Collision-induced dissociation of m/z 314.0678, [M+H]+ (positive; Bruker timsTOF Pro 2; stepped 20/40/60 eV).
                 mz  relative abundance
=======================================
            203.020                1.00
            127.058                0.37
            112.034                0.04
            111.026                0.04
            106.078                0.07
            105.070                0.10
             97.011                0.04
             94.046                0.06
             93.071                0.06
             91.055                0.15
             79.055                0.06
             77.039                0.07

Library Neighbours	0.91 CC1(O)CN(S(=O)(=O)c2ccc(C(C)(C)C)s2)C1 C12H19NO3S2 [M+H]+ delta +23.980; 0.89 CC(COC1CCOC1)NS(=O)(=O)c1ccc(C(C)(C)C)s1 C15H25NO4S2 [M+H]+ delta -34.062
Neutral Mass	313.0618
Formula	C11H17F2NO3S2
Fragments	203.020 C8H11O2S2+; 127.058 C7H11S+; 94.046 C3H6F2N+
Rdbe	3
Name	5-tert-butyl-N-(2,2-difluoro-3-hydroxypropyl)thiophene-2-sulfonamide
Smiles	CC(C)(C)c1ccc(S(=O)(=O)NCC(F)(F)CO)s1
